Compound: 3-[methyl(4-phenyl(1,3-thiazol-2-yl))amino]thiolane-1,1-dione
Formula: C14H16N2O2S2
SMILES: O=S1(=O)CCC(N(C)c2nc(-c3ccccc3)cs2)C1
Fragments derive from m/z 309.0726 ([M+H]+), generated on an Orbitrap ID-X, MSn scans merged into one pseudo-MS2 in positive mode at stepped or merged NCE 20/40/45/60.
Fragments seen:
```text
> 309.0728,100
> 191.0637,89
> 119.0161,38
> 162.0372,31
> 190.0560,23
> 150.0371,23
> 91.0542,22
> 104.0494,16
> 176.0403,15
> 134.0184,14
> 135.0263,11
> 106.0650,9
> 215.0639,9
> 217.0797,7
> 102.0464,6
> 117.0572,5
> 161.0294,5
> 71.0490,4
> 123.0262,4
> 189.0481,4
```
